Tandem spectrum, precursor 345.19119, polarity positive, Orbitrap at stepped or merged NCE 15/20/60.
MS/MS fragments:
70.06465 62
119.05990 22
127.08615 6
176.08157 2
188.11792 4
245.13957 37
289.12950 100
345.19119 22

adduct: [M+H]+
neutral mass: 344.1848
precursor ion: C18H25N4O3+
fragments: 289.12950 C14H17N4O3+, 245.13957 C13H17N4O+, 70.06465 C4H8N+
neutral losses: C4H8 (butene) to 289.12950, C5H8O2 (C5H8O2 (Boc group as isobutene + CO2)) to 245.13957
diagnostic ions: 70.06465 = pyrrolinium (proline/pyrrolidine immonium)
formula: C18H24N4O3
rdbe: 9
groups: amide; carbamate; benzene ring; pyrrolidine; imidazole
smiles: CC(C)(C)OC(=O)NCC(=O)N1CCC(n2cnc3ccccc32)C1
